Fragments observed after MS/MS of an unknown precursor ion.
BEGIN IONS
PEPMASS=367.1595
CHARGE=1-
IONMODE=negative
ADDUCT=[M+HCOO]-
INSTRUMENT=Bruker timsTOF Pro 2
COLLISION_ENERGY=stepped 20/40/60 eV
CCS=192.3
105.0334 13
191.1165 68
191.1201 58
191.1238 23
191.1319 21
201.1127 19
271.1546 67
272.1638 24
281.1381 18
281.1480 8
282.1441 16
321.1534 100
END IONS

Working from [M+HCOO]-: M = 367.1595 - 44.9982 = 322.1613 Da.
Mass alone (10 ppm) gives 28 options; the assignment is C16H20F2N4O, error +2.4 ppm, RDBE 8.
Peak-by-peak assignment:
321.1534 C16H19F2N4O-, loss of formic acid from the adduct (CH2O2)
272.1638 C15H20N4O-, loss of C2HF2O2
271.1546 C15H19N4O-, loss of C2H2F2O2
105.0334 C7H5O-, loss of C10H16F2N4O2
These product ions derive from CC(C)(C)NC(=O)c1ccc(NCc2nccn2C(F)F)cc1, molecular formula C16H20F2N4O.
